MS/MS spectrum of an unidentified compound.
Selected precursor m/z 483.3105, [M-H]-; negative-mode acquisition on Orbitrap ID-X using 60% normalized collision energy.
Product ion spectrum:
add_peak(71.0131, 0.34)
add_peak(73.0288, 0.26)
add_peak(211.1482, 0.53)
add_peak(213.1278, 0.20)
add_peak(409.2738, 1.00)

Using [M-H]-, the arithmetic 483.3105 + 1.0073 gives 484.3178 Da for M.
Considering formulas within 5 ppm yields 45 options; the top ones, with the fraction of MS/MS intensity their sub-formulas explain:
C24H45N4O4P -0.1 ppm, 100%
C23H41FN6O4 +0.9 ppm, 100%
C28H46F2O2S -1.8 ppm, 100%
C30H44O5 -2.3 ppm, 100%
C26H40N6O3 +3.3 ppm, 100%
Candidate C30H44O5 preferred (-2.3 ppm, RDBE 9); candidates such as C26H40N6O3 achieve the same coverage only with more heteroatom kinds.
Interpretation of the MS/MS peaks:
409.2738 C27H37O3-, loss of C3H6O2
213.1278 C15H17O-, loss of C15H26O4
211.1482 C16H19-, loss of C14H24O5
73.0288 C3H5O2-, loss of C27H38O3
71.0131 C3H3O2-, loss of C27H40O3
Substructure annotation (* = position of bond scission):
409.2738 *C1(C)C2=CCC3(C)C(C(CCC=C(C)C)C(=O)O)C(O)CC3(C)C2=CCC1C(=C)C
73.0288 *CCC(=O)O
71.0131 *CCC(=O)O
These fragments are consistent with Poricoic acid B, C30H44O5 (C1C(O)C(C(CCC=C(C)C)C(=O)O)C2(C)CC=C3C(=CCC(C(=C)C)C3(C)CCC(=O)O)C12C).
Biosynthetic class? Terpenoids / Triterpenoids
